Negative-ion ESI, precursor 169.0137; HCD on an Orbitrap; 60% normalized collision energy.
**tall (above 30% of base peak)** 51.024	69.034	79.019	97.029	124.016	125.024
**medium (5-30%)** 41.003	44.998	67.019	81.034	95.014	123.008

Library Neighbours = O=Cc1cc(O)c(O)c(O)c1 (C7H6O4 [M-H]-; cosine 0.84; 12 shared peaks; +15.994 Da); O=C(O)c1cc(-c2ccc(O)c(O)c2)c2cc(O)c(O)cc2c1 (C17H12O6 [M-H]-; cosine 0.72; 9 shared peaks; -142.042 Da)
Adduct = [M-H]-
Formula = C7H6O5
Fragments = 125.024 C6H5O3-; 124.016 C6H4O3-; 123.008 C6H3O3-; 97.029 C5H5O2-; 95.014 C5H3O2-; 81.034 C5H5O-; 79.019 C5H3O-; 44.998 CHO2-
Neutral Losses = CO2 (carbon dioxide) to 125.024, CH2O2 (formic acid (or H2O + CO)) to 123.008
Rdbe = 5
Class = Benzenoids > Benzene and substituted derivatives > Benzoic acids and derivatives
Groups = carboxylic acid, phenol, benzene ring
Smiles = O=C(O)c1cc(O)c(O)c(O)c1
Name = Gallic acid
Reported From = Vitis vinifera, Camellia sinensis, Terminalia chebula and 307 more
